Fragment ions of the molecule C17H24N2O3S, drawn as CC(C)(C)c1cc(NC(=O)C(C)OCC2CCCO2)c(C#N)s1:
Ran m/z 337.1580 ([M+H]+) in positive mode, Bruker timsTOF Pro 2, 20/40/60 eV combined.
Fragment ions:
mass_to_charge: [67.055, 85.065, 101.060, 129.091, 177.048, 181.080, 191.064, 192.072, 207.096, 253.101, 337.159]
height: [9, 100, 3, 38, 3, 8, 3, 3, 5, 3, 6]
assignment: ["C5H7+", "C5H9O+", "C5H9O2+", "C7H13O2+", "C9H9N2S+", "C9H13N2S+", "C10H11N2S+", "C10H12N2S+", "C11H15N2S+", "C12H17N2O2S+", "C17H25N2O3S+"]
